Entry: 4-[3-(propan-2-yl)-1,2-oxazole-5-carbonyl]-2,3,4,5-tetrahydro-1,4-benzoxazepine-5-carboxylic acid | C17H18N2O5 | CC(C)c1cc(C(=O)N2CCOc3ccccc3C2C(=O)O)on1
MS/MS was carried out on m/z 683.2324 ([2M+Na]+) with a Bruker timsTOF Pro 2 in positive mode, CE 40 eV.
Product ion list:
strong (>30%): 353.112 [C17H18N2NaO5+] 178.048
medium (5-30%): 325.116 [C16H18N2NaO4+]
weak (<5%): 148.078
Ion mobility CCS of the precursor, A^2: 251.7
